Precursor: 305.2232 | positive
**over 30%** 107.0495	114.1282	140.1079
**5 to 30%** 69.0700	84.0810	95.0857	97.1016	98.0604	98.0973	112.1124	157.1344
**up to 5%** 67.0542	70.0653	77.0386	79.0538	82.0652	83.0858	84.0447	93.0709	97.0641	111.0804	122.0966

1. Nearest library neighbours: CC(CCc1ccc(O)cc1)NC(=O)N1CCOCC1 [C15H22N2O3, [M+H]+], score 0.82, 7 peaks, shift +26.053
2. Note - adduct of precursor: [M+H]+
3. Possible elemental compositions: C15H29FN2O3 (-1.0 ppm), C18H28N2O2 (+2.8 ppm), C13H29ClN6 (+5.6 ppm), C11H25FN8O (+7.8 ppm), C13H26F2N6 (-9.1 ppm); 9 CHNOPSFCl formulas within 10 ppm
4. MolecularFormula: C18H28N2O2
5. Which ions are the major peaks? 140.1079 C8H14NO+; 114.1282 C7H16N+; 112.1124 C7H14N+; 107.0495 C7H7O+; 97.1016 C7H13+
6. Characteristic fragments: 107.0495 = hydroxybenzyl; 77.0386 = phenyl
7. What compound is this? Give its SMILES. CC(CCc1ccc(O)cc1)NC(=O)N1CCCCCCC1
8. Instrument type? Bruker timsTOF Pro 2
9. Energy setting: 40 eV
10. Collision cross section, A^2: 172.0
